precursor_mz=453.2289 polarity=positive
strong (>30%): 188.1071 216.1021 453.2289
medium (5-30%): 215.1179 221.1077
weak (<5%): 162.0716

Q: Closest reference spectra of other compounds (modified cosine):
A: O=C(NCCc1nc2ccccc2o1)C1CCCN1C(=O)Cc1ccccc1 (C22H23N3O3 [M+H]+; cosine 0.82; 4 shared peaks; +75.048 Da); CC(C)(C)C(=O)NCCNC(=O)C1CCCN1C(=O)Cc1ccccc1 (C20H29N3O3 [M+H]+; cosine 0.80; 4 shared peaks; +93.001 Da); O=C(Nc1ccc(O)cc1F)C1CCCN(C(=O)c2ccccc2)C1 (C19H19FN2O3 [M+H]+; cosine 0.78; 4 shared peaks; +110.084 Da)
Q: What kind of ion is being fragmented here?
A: [M+H]+
Q: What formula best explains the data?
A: C28H28N4O2
Q: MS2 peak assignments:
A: 221.1077 C15H13N2+, 216.1021 C13H14NO2+, 188.1071 C12H14NO+
Q: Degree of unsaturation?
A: 17
Q: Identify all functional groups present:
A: amide, lactam, benzene ring, imidazole
Q: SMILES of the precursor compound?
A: CC(C)C(C(=O)NC(Cc1ccccc1)c1nc2ccccc2[nH]1)N1Cc2ccccc2C1=O
Q: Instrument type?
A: Orbitrap ID-X
Q: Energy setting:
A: 20% (normalized)
